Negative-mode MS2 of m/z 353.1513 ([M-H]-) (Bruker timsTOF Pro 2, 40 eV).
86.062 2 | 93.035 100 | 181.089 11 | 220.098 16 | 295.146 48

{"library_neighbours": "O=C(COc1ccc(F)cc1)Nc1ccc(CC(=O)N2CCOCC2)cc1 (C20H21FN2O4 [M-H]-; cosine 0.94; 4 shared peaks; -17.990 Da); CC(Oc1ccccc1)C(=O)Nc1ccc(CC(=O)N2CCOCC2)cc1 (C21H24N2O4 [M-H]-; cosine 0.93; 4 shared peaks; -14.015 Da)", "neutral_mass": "354.1580", "formula": "C20H22N2O4", "precursor_ion": "C20H21N2O4-", "rdbe": "11", "smiles": "O=C(COc1ccccc1)Nc1ccc(CC(=O)N2CCOCC2)cc1", "name": "N-{4-[2-(morpholin-4-yl)-2-oxoethyl]phenyl}-2-phenoxyacetamide"}
